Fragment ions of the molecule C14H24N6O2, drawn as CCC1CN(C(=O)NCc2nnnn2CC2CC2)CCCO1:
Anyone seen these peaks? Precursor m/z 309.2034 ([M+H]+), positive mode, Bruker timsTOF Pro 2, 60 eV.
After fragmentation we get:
Dominant [> 30 %]: [84.0452, 84.0821, 86.0973, 112.1132, 130.1237]
Intermediate [5–30 %]: [70.0658, 72.0823, 73.0657, 77.0399, 82.0665, 86.0601, 88.0762, 95.0731, 96.0821, 99.0558, 100.0765, 127.0351, 128.1088, 133.0445, 151.0372]
